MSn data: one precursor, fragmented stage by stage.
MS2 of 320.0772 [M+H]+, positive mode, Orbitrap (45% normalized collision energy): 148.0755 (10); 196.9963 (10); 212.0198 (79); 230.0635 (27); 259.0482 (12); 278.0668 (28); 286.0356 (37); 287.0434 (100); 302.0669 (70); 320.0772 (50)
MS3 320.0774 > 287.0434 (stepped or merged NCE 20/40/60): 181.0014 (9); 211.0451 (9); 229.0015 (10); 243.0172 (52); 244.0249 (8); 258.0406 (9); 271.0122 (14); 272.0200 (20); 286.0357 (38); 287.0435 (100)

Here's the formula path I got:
C16H18NO2S2+ -(CH5O)-> C15H13NOS2+
Q: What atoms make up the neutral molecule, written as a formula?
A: C16H17NO2S2
Q: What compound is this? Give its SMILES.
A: COc1ccc(-n2c(C)cc(SC)c(C(C)=O)c2=S)cc1
